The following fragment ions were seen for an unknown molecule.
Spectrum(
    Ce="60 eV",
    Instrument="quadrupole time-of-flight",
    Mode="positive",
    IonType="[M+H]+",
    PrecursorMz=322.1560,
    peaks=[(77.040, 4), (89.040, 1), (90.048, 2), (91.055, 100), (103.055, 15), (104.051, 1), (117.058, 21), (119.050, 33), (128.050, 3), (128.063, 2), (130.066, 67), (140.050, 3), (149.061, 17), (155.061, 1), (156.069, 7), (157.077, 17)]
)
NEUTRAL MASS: 321.1477
PRECURSOR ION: C19H20N3O2+
FRAGMENTS: 157.077 C10H9N2+; 130.066 C9H8N+; 119.050 C8H7O+; 117.058 C8H7N+; 91.055 C7H7+
DIAGNOSTIC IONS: 91.055 = benzyl/tropylium, 77.040 = phenyl
FORMULA: C19H19N3O2
RDBE: 12
GROUPS: amide; methoxy; benzene ring; pyrazole
SMILES: n1(-c2ccccc2CNC(=O)c2ccccc2COC)cccn1
